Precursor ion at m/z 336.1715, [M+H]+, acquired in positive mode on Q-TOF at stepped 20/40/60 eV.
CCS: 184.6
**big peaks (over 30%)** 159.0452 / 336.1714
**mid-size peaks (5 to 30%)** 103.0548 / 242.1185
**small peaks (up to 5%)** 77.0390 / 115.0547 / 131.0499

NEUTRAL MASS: 335.1634
PRECURSOR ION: C20H22N3O2+
FRAGMENTS: 242.1185 C15H16NO2+; 159.0452 C10H7O2+; 103.0548 C8H7+; 77.0390 C6H5+
DIAGNOSTIC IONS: 77.0390 = phenyl
FORMULA: C20H21N3O2
RDBE: 12
GROUPS: amide; aniline nitrogen; benzene ring; pyridine; piperidine; furan
SMILES: Cc1c(C(=O)N2CCC(Nc3cccnc3)CC2)oc2ccccc12
NAME: N-[1-(3-methyl-1-benzofuran-2-carbonyl)piperidin-4-yl]pyridin-3-amine
